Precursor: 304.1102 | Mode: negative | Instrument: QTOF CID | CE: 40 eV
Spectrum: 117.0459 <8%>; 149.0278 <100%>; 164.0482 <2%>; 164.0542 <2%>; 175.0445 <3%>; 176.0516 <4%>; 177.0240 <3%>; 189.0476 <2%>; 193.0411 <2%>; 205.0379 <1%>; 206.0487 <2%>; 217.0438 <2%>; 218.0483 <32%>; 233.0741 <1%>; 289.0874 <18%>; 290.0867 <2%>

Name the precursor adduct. [M-H]-. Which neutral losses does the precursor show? CH3 (a methyl radical) to 289.0874. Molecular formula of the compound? C15H16FN3O3. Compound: 1-(7-fluoro-4-methoxy-1H-indole-2-carbonyl)-1,4-diazepan-5-one. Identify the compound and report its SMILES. COc1ccc(F)c2[nH]c(C(=O)N3CCNC(=O)CC3)cc12.
